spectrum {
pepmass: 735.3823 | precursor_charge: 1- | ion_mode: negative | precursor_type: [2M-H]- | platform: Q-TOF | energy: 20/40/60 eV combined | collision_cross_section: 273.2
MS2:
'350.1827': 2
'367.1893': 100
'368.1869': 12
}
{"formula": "C19H24N6O2", "fragments": "367.1893 C19H23N6O2-"}
